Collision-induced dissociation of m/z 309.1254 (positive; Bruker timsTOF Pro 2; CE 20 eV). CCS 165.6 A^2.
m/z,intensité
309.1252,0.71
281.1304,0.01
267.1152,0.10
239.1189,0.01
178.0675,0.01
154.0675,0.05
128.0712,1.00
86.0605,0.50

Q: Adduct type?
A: [M+H]+
Q: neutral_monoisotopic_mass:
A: 308.1172
Q: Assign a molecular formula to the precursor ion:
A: C15H18FN2O4+
Q: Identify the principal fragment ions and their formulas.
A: 267.1152 C13H16FN2O3+, 128.0712 C6H10NO2+, 86.0605 C4H8NO+
Q: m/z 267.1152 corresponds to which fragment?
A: C13H16FN2O3+
Q: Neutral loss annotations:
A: C2H2O (ketene) to 267.1152
Q: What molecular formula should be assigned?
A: C15H17FN2O4
Q: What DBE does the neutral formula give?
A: 8
Q: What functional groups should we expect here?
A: amide; benzene ring; morpholine; aryl fluoride
Q: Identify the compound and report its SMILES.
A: CC(=O)N1CCOC(C(=O)N2CCOc3ccc(F)cc32)C1
